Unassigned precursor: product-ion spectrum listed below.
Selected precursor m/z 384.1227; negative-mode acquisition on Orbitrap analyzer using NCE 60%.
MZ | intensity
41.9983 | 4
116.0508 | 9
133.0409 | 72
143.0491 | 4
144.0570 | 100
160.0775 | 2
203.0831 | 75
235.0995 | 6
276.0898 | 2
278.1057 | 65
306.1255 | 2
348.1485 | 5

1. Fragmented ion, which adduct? [M+Cl]-
2. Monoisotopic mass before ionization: 349.1539
3. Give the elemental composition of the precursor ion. C19H19ClN5O2-
4. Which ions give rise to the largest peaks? 235.0995 C14H11N4-; 203.0831 C11H11N2O2-; 144.0570 C8H6N3-; 133.0409 C7H5N2O-; 116.0508 C8H6N-
5. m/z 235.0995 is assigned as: C14H11N4-
6. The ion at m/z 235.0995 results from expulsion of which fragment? C5H8ClNO2
7. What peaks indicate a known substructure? 41.9983 = cyanate
8. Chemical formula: C19H19N5O2
9. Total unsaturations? 13
10. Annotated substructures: amide; benzene ring
11. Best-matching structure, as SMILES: N(C(=O)c1cccc(-c2ncn[nH]2)c1)c1cccc(NC(=O)C(C)C)c1
